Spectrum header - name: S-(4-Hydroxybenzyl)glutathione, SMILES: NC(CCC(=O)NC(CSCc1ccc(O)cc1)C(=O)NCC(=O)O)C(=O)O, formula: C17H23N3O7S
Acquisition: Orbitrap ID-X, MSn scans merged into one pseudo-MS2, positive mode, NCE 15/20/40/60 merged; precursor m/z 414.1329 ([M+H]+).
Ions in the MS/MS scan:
58.9949 (100) C2H3S+, 76.0214 (98), 84.0443 (24) C4H6NO+, 107.0490 (76) C7H7O+, 116.0163 (20) C4H6NOS+, 144.0113 (12) C5H6NO2S+, 162.0219 (18) C5H8NO3S+, 179.0484 (96) C5H11N2O3S+, 233.0591 (14) C8H13N2O4S+, 285.0906 (23) C12H17N2O4S+, 308.0912 (40) C10H18N3O6S+, 414.1327 (17) C17H24N3O7S+
